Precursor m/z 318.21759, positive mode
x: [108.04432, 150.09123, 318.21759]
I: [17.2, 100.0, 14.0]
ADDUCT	[M+H]+
FORMULA	C18H27N3O2
FRAGMENTS	150.09123 C9H12NO+; 108.04432 C6H6NO+
NAME	1-CYCLOBUTANECARBONYL-4-[(6-PROPOXYPYRIDIN-3-YL)METHYL]PIPERAZINE
SMILES	CCCOc1ccc(CN2CCN(C(=O)C3CCC3)CC2)cn1
INSTRUMENT	Orbitrap ID-X
COLLISION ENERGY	NCE 15%
